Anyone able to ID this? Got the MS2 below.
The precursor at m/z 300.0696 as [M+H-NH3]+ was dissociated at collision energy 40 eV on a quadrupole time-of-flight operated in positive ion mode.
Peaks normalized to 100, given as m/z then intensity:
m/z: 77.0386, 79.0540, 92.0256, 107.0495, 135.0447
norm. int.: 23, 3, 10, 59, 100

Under [M+H-NH3]+, neutral M equals 300.0696 + 16.0193 = 316.0889 Da.
Tolerance 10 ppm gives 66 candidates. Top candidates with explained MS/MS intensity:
C9H16N8OS2 +0.1 ppm, 100%
C14H10F2N6O +1.4 ppm, 100%
C10H15F3N2O6 +2.1 ppm, 100%
C16H16N2O3S +2.2 ppm, 100%
C12H16N2O8 -5.7 ppm, 100%
Candidates C16H16N2O3S and C12H16N2O8 share identical fragment coverage; final call C16H16N2O3S (+2.2 ppm, RDBE 10).
Explained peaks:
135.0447 C8H7O2+, loss of C8H7NOS; methylenedioxybenzyl or methoxybenzoyl
107.0495 C7H7O+, loss of C9H7NO2S
92.0256 C6H4O+, loss of C10H10NO2S
79.0540 C6H7+, loss of C10H7NO3S
77.0386 C6H5+, loss of C10H9NO3S; phenyl
Substructures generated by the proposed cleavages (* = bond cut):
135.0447 *C(=O)c1cccc(OC)c1
107.0495 *c1cccc(OC)c1
92.0256 *Oc1cccc(*)c1
79.0540 *c1cccc(*)c1
The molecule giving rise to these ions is COc1cccc(C(=O)Nc2sc3c(c2C(N)=O)CCC3)c1 (C16H16N2O3S).
